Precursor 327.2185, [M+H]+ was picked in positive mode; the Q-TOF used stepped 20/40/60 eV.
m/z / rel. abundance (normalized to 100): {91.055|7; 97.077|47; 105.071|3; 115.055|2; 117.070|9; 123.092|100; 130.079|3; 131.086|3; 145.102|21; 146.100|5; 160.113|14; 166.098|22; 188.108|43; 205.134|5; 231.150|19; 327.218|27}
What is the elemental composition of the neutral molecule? C19H26N4O. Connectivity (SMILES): Cc1c(C(C)NC(=O)N2CCC(c3ccccc3)C2C)cnn1C. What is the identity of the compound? N-[1-(1,5-dimethyl-1H-pyrazol-4-yl)ethyl]-2-methyl-3-phenylpyrrolidine-1-carboxamide.
